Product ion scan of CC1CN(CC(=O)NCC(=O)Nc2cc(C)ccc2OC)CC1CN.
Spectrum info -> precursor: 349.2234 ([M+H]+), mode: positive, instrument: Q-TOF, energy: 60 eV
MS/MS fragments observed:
67.054:19 | 80.011:5 | 82.066:4 | 84.081:100 | 94.065:6 | 96.082:11 | 98.096:21 | 110.096:6 | 117.057:4 | 133.042:6
Ion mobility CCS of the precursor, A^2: 192.0
